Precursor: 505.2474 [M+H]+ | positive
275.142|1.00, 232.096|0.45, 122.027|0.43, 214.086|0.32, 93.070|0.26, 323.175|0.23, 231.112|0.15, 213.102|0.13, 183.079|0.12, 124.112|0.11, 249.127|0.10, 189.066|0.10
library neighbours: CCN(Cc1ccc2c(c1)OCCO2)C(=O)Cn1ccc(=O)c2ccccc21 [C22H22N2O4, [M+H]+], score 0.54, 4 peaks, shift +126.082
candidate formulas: C25H36N4O5S (-1.0 ppm), C29H28N8O (+3.0 ppm), C16H37ClN8O8 (-4.3 ppm), C21H37F4N2O5P (+5.0 ppm); 124 CHNOPSFCl formulas within 5 ppm
formula: C25H36N4O5S
fragments: 275.142 C12H23N2O3S+; 214.086 C13H12NO2+; 122.027 C3H8NO2S+
class: Organoheterocyclic compounds > Quinolines and derivatives
name: Velusetrag
smiles: CC(C)n1c(=O)c(C(=O)NC2CC3CCC(C2)N3CC(O)CN(C)S(C)(=O)=O)cc2ccccc21
instrument: Orbitrap ID-X
collision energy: NCE 45%
